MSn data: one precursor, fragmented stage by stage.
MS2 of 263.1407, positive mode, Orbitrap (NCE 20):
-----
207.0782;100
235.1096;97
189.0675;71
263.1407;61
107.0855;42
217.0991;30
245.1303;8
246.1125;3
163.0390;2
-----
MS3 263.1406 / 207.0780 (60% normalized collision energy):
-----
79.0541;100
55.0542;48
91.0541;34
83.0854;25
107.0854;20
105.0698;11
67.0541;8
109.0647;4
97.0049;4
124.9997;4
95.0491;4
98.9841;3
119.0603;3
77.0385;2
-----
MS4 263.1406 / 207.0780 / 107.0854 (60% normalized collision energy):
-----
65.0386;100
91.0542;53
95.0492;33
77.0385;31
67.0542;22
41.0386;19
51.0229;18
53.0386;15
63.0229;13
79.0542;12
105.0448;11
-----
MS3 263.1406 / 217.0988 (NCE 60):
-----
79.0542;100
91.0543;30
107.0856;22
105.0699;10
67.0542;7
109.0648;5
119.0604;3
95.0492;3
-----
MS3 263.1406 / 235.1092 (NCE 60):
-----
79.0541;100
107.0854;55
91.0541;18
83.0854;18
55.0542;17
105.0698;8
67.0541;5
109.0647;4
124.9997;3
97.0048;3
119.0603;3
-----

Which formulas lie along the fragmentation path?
C12H24O4P+, minus C4H8 gives C8H16O4P+, minus H5O4P gives C8H11+
C12H24O4P+, minus C2H6O gives C10H18O3P+
C12H24O4P+, minus C2H4 gives C10H20O4P+
Q: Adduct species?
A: [M+H]+
Q: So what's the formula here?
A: C12H23O4P
Q: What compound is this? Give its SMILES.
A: CCOP(=O)(CC(=O)C1CCCCC1)OCC
